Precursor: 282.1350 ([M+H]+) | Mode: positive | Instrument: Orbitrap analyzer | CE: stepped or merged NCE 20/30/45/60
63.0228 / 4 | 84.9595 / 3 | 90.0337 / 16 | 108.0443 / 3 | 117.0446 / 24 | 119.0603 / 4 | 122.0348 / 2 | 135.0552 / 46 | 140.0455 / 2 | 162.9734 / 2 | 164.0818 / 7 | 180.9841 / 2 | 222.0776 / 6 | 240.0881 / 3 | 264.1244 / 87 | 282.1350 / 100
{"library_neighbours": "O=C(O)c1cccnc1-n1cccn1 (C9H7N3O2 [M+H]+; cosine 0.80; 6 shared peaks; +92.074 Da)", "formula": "C15H15N5O", "fragments": "264.1244 C15H14N5+; 240.0881 C12H10N5O+; 222.0776 C12H8N5+; 164.0818 C8H10N3O+; 135.0552 C7H7N2O+; 119.0603 C7H7N2+; 117.0446 C7H5N2+; 90.0337 C6H4N+", "rdbe": "11", "smiles": "Cc1nc(C(=O)Nc2cc3n(n2)CCCC3)ccc1C#N"}
